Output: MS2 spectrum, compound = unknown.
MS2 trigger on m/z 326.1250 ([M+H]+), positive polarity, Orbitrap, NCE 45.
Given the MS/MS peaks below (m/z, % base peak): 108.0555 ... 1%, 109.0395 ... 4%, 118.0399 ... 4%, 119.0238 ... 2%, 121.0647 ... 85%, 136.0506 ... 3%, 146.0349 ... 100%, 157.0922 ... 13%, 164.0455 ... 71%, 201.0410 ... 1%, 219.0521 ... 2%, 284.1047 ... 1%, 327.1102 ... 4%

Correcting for [M+H]+, the parent compound comes out at 326.1250 - 1.0073 = 325.1177 Da.
5 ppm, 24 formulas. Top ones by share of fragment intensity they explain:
C16H15N5O3 +0.7 ppm, 94%
C13H16FN5O4 -2.8 ppm, 94%
C14H20N3O4P -4.4 ppm, 94%
Equal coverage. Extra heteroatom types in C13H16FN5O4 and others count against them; C16H15N5O3 stands (+0.7 ppm, RDBE 12).
Sub-formulas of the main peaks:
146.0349 C7H4N3O+, loss of C9H12N2O2
121.0647 C8H9O+, loss of C8H7N5O2; methoxybenzyl
118.0399 C6H4N3+, loss of C10H12N2O3
Parts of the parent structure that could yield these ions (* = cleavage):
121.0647 *Cc1ccc(OC)cc1
118.0399 *c1cnn2c(*)ccnc12
Answer: C16H15N5O3, COc1ccc(CNC(=O)c2ccnc3c(C(N)=O)cnn23)cc1
